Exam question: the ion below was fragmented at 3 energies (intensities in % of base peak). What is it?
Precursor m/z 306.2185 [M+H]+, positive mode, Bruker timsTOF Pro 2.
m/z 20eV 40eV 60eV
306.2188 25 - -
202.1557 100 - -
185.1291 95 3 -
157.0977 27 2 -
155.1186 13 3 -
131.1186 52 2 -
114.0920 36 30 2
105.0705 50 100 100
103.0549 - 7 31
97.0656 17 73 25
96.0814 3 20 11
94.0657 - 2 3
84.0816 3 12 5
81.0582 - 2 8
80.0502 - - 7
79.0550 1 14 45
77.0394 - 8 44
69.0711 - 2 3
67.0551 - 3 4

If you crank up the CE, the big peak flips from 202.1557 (C9H20N3O2+) to 105.0705 (C8H9+).
formula: C17H27N3O2
smiles: C(=O)(NCC)NCC1(NC(C)c2ccccc2)CCOCC1
